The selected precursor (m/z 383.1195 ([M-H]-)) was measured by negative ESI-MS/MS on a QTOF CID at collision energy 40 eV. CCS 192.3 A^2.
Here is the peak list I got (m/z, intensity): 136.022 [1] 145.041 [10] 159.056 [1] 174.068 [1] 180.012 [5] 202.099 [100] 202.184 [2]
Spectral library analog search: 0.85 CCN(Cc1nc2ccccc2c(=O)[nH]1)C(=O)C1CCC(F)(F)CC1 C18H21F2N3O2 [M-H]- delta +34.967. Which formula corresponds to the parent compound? C19H20N4O3S. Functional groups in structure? amide; benzene ring; thiophene; pyrimidine. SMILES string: CCN(Cc1nc2ccccc2c(=O)[nH]1)C(=O)CNC(=O)c1ccc(C)s1.
